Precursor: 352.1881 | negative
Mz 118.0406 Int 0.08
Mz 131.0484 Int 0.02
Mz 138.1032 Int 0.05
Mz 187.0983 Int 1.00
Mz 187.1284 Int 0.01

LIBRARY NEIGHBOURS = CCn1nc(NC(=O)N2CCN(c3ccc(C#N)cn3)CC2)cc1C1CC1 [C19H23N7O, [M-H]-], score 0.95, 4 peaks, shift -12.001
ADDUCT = [M-H]-
FORMULA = C18H23N7O
PRECURSOR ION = C18H22N7O-
FRAGMENTS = 187.0983 C10H11N4-; 138.1032 C7H12N3-; 118.0406 C6H4N3-
RDBE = 11
SMILES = CCCc1cc(NC(=O)N2CCN(c3ccc(C#N)cn3)CC2)n(C)n1
INSTRUMENT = Orbitrap ID-X
COLLISION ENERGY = NCE 30
